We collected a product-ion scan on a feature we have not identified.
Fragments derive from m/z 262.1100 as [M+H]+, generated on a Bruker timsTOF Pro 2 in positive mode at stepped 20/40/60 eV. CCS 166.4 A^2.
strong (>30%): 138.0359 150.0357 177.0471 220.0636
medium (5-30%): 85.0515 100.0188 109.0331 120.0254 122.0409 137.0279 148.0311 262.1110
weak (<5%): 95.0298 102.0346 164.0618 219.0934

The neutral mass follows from [M+H]+ as 262.1100 - 1.0073 = 261.1027 Da.
Candidates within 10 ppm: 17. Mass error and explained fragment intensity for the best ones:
C12H12FN5O +0.5 ppm, 87%
C14H16ClN3 -2.1 ppm, 35%
C11H19NO4S -2.9 ppm, 75%
C9H13F2N5O2 -3.9 ppm, 34%
C15H11N5 +4.9 ppm, 68%
m/z 95.0298 fits C12H12FN5O (as C6H4F+) and rules out C11H19NO4S.
Assigned: C12H12FN5O; ppm error +0.5; rings + double bonds 9.
Can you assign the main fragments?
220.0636 C9H7FN5O+, loss of propene (C3H6)
150.0357 C8H5FNO+, loss of C4H8N4
138.0359 C7H5FNO+, loss of C5H8N4
122.0409 C7H5FN+, loss of C5H8N4O
120.0254 C7H3FN+, loss of C5H10N4O
109.0331 C6H4FN+, loss of C6H9N4O
85.0515 C2H5N4+, loss of C10H8FNO
Substructures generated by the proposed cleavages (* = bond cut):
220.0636 *n1nnnc1COc1ccc(C#N)c(F)c1
150.0357 *COc1ccc(C#N)c(F)c1
138.0359 *Oc1ccc(C#N)c(F)c1
122.0409 *c1ccc(C#N)c(F)c1
Name: 2-fluoro-4-[(1-propyl-1H-1,2,3,4-tetrazol-5-yl)methoxy]benzonitrile; Formula: C12H12FN5O; SMILES: CCCn1nnnc1COc1ccc(C#N)c(F)c1
